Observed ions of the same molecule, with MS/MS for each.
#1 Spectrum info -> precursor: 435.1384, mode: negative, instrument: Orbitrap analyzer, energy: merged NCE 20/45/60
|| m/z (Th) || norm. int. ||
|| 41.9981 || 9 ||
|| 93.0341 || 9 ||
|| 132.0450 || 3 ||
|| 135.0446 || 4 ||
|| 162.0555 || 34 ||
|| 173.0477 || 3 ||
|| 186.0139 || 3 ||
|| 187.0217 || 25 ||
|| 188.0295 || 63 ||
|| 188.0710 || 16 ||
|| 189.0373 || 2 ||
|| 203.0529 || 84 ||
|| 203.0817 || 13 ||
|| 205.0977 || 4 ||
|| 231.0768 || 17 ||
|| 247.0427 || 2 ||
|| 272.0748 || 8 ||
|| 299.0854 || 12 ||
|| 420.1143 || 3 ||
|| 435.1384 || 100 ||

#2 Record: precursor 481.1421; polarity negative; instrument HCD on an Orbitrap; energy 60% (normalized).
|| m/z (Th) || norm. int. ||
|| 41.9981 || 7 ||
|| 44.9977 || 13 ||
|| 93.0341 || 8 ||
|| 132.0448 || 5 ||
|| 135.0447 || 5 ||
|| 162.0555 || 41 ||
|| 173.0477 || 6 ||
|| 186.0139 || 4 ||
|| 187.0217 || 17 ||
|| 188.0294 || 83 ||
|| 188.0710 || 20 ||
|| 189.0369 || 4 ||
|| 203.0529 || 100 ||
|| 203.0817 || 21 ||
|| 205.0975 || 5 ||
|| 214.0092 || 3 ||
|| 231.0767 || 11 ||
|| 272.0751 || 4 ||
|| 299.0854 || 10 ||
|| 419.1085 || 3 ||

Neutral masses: 436.1457 from 435.1384 as [M-H]-; 436.1439 from 481.1421 as [M+HCOO]-.
{"formula": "C24H24N2O4S", "fragments": "from the [M+HCOO]- precursor, 203.0817 C11H11N2O2-, 203.0529 C12H11OS-, 188.0710 C11H10NO2-, 188.0294 C11H8OS-, 162.0555 C9H8NO2-", "smiles": "COc1ccc(-c2cc(C(=O)N3CCN(C(=O)c4cccc(O)c4)CC3)sc2C)cc1"}
